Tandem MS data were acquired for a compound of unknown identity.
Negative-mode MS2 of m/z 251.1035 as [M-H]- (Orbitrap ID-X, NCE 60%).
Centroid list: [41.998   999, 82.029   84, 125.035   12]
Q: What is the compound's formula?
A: C12H16N2O4
Q: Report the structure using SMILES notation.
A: C(C1CC1)C(CNC(=O)c1ocnc1C)C(=O)O
